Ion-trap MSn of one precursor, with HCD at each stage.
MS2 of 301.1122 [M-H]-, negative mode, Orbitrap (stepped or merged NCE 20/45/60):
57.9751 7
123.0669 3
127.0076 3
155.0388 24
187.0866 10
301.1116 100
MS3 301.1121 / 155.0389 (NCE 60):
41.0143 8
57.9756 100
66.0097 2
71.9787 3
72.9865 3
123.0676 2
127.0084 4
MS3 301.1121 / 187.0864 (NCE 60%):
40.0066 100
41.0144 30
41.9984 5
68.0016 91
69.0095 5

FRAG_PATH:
C15H17N4OS-, minus C10H10O gives C5H7N4S-
Anyone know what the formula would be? C15H18N4OS. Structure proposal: CCC(C(=O)Nc1nnc2n1CCCS2)c1ccccc1.
